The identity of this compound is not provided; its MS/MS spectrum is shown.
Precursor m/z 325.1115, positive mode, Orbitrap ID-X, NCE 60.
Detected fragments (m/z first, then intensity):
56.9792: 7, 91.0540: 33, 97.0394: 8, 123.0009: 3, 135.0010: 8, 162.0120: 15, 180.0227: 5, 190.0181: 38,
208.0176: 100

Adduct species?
[M+H]+
Deduce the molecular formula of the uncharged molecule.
C17H16N4OS
Give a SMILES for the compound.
O=C(NCCCc1ccccc1)c1csc(-c2cnccn2)n1
